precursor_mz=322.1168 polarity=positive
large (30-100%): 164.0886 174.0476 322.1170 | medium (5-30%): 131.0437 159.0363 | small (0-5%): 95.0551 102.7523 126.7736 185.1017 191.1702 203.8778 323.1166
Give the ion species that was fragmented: [M+H]+
Composition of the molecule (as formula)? C16H14F3N3O
Contained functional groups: amide, benzene ring, pyrimidine, aryl fluoride
Molecular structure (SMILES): O=C(NC1CCCc2cc(F)ccc21)c1cc(C(F)F)ncn1
Which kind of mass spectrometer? Bruker timsTOF Pro 2
CE: 20 eV
Collision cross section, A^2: 251.5
